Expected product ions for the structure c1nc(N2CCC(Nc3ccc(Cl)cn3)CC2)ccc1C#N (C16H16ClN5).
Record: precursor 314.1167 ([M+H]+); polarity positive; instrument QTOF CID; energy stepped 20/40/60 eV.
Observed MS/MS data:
* 76.018 (rel. 2) C5H2N+
* 103.030 (rel. 24) C6H3N2+
* 105.045 (rel. 6) C6H5N2+
* 130.040 (rel. 2) C7H4N3+
* 132.056 (rel. 100) C7H6N3+
* 144.056 (rel. 3) C8H6N3+
* 158.072 (rel. 19) C9H8N3+
* 186.103 (rel. 66) C11H12N3+
* 314.117 (rel. 10) C16H17ClN5+
Collision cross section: 175.5
